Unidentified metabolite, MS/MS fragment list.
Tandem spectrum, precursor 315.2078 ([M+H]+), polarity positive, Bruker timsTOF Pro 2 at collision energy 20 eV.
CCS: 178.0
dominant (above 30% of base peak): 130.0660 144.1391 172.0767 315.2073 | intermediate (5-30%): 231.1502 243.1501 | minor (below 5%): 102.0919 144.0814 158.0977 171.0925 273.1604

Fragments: 243.1501 C15H19N2O+; 231.1502 C14H19N2O+; 172.0767 C11H10NO+; 144.1391 C8H18NO+; 130.0660 C9H8N+
Formula: C19H26N2O2
Rdbe: 8
Smiles: C1COCCC1N(C(=O)CCc1ccc2[nH]ccc2c1)C(C)C
